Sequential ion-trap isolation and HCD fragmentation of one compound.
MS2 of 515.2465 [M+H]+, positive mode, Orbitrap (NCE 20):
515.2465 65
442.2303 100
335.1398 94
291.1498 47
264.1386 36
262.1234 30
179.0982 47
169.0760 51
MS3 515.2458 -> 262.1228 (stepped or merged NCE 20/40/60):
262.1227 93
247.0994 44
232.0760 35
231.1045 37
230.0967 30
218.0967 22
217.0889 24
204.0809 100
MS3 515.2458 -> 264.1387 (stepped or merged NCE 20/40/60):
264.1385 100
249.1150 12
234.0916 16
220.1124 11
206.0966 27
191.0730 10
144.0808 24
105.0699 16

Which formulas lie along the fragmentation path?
C30H32FN4O3+ -(C12H16FN3O2)-> C18H16NO+
C30H32FN4O3+ -(C12H14FN3O2)-> C18H18NO+
Formula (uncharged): C30H31FN4O3. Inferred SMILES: COc1ccc(C2NC(C(=O)O)Cc3c2[nH]c2ccccc32)cc1CN1CCN(c2ccccc2F)CC1. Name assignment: trans-Ned 19.
